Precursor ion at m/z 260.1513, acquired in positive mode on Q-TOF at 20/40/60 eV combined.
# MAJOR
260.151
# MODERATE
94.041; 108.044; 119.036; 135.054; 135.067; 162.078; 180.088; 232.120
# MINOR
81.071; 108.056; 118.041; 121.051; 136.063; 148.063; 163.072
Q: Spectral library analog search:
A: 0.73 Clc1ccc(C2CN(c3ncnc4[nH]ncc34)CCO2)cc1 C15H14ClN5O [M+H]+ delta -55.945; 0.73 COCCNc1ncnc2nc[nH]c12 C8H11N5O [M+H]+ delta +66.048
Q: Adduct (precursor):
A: [M+H]+
Q: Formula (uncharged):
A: C13H17N5O
Q: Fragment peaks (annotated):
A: 232.120 C11H14N5O+; 180.088 C7H10N5O+; 162.078 C7H8N5+; 121.051 C5H5N4+; 119.036 C5H3N4+
Q: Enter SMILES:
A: c1nc(N2CCOCC3(CCC3)C2)c2[nH]cnc2n1
